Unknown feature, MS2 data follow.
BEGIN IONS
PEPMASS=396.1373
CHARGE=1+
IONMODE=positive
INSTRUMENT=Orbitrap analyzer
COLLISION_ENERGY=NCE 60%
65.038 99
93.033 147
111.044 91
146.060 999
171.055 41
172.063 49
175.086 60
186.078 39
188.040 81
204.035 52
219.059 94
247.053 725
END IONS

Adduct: [M+H]+
Formula: C21H21N3O3S
Smiles: COc1ccccc1-n1ccnc(SCC(=O)Nc2cc(C)ccc2C)c1=O
